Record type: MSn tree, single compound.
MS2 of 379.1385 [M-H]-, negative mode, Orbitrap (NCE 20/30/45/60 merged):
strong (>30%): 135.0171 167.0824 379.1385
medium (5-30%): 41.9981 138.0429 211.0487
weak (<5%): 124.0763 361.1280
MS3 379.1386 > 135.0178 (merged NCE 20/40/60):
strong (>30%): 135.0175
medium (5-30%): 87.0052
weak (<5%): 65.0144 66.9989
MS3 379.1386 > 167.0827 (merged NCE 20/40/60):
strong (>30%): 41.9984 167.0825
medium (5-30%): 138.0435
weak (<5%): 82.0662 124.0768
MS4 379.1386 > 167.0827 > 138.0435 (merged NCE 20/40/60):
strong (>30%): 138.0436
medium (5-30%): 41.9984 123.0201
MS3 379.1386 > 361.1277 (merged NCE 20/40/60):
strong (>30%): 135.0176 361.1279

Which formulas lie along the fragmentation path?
C18H18F3N4O2- -(C14H16N2O2)-> C4H2F3N2-
C18H18F3N4O2- -(C10H7F3N2)-> C8H11N2O2- -(C2H5)-> C6H6N2O2-
C18H18F3N4O2- -(H2O)-> C18H16F3N4O-
1. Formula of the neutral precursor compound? C18H19F3N4O2
2. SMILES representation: C1CCCC1(NC(=O)c1cccc(-n2nccc2C(F)(F)F)c1)C(=O)NC
